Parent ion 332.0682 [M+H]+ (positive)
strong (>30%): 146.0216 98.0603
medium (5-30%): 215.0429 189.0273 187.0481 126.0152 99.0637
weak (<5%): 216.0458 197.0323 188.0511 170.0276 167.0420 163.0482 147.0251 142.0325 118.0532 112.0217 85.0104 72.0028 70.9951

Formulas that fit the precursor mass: C13H12F3N3O2S (+2.1 ppm), C11H14F4NO4P (+3.8 ppm), C23H9NO2 (-7.3 ppm); 81 CHNOPSFCl formulas within 10 ppm. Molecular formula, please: C13H12F3N3O2S. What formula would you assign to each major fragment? 189.0273 C7H4F3N2O+, 146.0216 C6H3F3N+, 126.0152 C6H2F2N+. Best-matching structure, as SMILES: COCc1nc(C)c(C(=O)Nc2cc(C(F)(F)F)ccn2)s1. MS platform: Bruker timsTOF Pro 2. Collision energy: 60 eV. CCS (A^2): 172.8.
